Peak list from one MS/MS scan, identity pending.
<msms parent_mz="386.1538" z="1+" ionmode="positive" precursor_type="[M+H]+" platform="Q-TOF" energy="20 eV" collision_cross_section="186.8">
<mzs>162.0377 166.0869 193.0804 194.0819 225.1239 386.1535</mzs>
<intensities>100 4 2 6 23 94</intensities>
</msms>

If [M+H]+ is correct, the neutral compound is 386.1538 - 1.0073 = 385.1465 Da.
Of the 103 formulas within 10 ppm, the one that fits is C20H23N3O3S (+1.3 ppm, RDBE 11).
Breaking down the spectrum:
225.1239 C11H17N2O3+, loss of C9H7NS
194.0819 C10H12NO3+, loss of C10H12N2S
166.0869 C9H12NO2+, loss of C11H12N2OS
162.0377 C9H8NS+, loss of C11H16N2O3
Observed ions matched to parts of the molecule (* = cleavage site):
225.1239 *N(C)C(=O)CN1C(=O)CC2(CCCC2)C1=O
194.0819 *C(=O)CN1C(=O)CC2(CCCC2)C1=O
166.0869 *CN1C(=O)CC2(CCCC2)C1=O
162.0377 *C(C)c1nc2ccccc2s1
Compound: CC(c1nc2ccccc2s1)N(C)C(=O)CN1C(=O)CC2(CCCC2)C1=O; Formula: C20H23N3O3S
